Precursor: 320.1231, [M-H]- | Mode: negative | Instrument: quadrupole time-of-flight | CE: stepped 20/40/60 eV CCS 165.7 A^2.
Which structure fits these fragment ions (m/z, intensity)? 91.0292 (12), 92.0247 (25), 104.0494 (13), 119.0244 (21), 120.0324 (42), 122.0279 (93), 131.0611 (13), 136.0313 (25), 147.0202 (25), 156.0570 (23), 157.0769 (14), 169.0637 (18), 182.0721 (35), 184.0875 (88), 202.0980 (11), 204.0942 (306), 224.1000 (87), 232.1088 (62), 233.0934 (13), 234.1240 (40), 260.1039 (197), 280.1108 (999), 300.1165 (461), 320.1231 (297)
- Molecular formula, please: C13H18F3N3O3
- Elucidated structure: C(OC)C1(C(=O)O)CCCN1Cc1nccn1CC(F)(F)F
- Common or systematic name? 2-(methoxymethyl)-1-{[1-(2,2,2-trifluoroethyl)-1H-imidazol-2-yl]methyl}pyrrolidine-2-carboxylic acid
